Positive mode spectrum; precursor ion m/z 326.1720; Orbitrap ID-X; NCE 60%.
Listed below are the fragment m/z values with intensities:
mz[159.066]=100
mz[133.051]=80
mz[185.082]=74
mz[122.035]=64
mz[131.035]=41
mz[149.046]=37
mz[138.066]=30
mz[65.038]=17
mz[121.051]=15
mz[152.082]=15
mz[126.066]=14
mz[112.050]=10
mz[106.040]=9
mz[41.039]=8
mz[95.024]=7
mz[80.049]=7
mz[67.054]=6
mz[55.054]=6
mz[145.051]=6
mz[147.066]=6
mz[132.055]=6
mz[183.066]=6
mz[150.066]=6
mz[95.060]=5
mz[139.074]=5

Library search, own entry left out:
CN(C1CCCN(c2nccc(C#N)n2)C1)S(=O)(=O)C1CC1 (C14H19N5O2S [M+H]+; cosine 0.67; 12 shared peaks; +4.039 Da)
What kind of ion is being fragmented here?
[M+H]+
How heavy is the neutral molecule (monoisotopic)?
325.1651
Identify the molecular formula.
C16H19N7O
Suggested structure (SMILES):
Cn1nc(C2CCN(c3nccc(C#N)n3)CC2)n(C2CC2)c1=O
